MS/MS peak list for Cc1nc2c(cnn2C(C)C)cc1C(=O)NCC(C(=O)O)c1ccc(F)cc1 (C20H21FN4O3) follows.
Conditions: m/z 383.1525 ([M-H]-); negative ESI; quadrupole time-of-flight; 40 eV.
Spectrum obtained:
<peaks>
  <pt mz="131.049" intensity="4" ann="C9H7O-"/>
  <pt mz="132.058" intensity="6"/>
  <pt mz="174.104" intensity="40" ann="C10H12N3-"/>
  <pt mz="199.099" intensity="3" ann="C11H11N4-"/>
  <pt mz="217.110" intensity="100" ann="C11H13N4O-"/>
</peaks>
Collision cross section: 201.1
